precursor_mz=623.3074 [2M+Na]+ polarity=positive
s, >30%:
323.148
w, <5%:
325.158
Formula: C16H20N4O2. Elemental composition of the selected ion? C32H40N8NaO4+. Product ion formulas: 323.148 C16H20N4NaO2+. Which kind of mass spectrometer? Bruker timsTOF Pro 2. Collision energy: 20 eV. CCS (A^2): 249.5.
